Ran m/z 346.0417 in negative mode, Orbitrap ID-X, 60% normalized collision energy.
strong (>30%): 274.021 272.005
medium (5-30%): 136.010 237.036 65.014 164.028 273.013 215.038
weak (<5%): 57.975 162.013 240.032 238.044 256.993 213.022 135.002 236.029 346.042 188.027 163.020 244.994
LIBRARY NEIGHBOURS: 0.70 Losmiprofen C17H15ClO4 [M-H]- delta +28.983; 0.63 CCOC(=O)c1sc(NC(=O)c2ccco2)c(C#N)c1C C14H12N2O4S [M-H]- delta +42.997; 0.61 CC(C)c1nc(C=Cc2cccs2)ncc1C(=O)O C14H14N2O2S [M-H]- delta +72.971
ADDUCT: [M-H]-
NEUTRAL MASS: 347.0495
FORMULA: C16H14ClN3O2S
PRECURSOR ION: C16H13ClN3O2S-
FRAGMENTS: 274.021 C13H9ClN3S-; 272.005 C13H7ClN3S-; 238.044 C13H8N3S-; 164.028 C7H6N3S-; 162.013 C7H4N3S-
GROUPS: ester; aniline nitrogen; benzene ring; thiophene; pyrimidine; aryl chloride
SMILES: CCOC(=O)c1sc2ncnc(Nc3ccc(Cl)cc3)c2c1C
